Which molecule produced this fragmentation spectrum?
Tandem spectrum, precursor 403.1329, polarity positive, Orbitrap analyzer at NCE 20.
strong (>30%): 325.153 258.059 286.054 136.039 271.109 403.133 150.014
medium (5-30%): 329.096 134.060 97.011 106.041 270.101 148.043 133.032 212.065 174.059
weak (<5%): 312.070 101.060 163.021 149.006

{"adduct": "[M+H]+", "formula": "C20H22N2O5S", "smiles": "CCOC(=O)C1CSC(Cc2ccc(OCc3ccc([N+](=O)[O-])cc3)cc2)N1"}
